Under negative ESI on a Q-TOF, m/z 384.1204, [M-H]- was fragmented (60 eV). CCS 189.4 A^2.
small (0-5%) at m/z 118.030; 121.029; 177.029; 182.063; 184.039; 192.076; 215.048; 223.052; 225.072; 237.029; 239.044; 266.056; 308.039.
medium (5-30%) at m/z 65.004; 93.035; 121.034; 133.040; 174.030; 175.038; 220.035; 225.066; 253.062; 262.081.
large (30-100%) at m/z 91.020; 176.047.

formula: C19H19N3O6
groups: ester; aniline nitrogen; benzene ring; pyrimidine
smiles: CC1=C(C(=O)OC(C)C)C(c2ccc3c(c2)OCO3)c2c([nH]c(=O)[nH]c2=O)N1
name: propan-2-yl 5-(1,3-dioxaindan-5-yl)-7-methyl-2,4-dioxo-1H,2H,3H,4H,5H,8H-pyrido[2,3-d]pyrimidine-6-carboxylate
